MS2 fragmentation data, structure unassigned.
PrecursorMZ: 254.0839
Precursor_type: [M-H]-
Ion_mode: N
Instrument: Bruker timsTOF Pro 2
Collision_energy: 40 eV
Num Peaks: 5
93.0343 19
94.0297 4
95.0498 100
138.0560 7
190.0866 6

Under [M-H]-, neutral M equals 254.0839 + 1.0073 = 255.0912 Da.
Of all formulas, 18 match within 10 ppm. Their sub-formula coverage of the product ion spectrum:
C12H14FNO4 +1.9 ppm, 100%
C8H13N7OS +3.7 ppm, 100%
C15H13NO3 +6.4 ppm, 100%
C12H17NO3S -6.8 ppm, 100%
NOTE: C12H14FNO4 and C15H13NO3 tie on coverage -> reporting C12H14FNO4 (+1.9 ppm, RDBE 6)
Here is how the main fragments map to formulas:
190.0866 C11H12NO2-, loss of CHFO2
138.0560 C7H8NO2-, loss of C5H5FO2
95.0498 C6H7O-, loss of C6H6FNO3
94.0297 C5H4NO-, loss of C7H9FO3
93.0343 C6H5O-, loss of C6H8FNO3
For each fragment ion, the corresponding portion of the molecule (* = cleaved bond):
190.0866 *C1(*)CCN(C(=O)c2oc(C)cc2C)C1
138.0560 *N(*)C(=O)c1oc(C)cc1C
95.0498 *c1oc(C)cc1C
93.0343 *c1oc(C)cc1C
The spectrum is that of 1-(3,5-dimethylfuran-2-carbonyl)-3-fluoropyrrolidine-3-carboxylic acid, C12H14FNO4, SMILES Cc1cc(C)c(C(=O)N2CCC(F)(C(=O)O)C2)o1.
